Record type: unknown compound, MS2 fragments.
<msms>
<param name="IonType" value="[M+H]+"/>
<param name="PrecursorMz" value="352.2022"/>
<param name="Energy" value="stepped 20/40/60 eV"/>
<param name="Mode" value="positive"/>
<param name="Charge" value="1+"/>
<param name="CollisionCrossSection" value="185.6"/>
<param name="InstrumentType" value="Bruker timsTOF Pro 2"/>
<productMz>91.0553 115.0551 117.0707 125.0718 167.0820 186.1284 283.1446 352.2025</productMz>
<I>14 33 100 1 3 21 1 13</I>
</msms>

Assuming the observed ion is [M+H]+, M is 352.2022 - 1.0073 = 351.1949 Da.
Mass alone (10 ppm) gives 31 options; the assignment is C21H25N3O2, error +0.7 ppm, RDBE 11.
Consistent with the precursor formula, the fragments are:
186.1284 C13H16N+, loss of C8H10N2O2
117.0707 C9H9+, loss of C12H17N3O2
115.0551 C9H7+, loss of C12H19N3O2
91.0553 C7H7+, loss of C14H19N3O2; benzyl/tropylium
Annotation: c1cccc(C=CCN2CCC(Oc3ccnc(CNC(C)=O)c3)C2)c1, C21H25N3O2
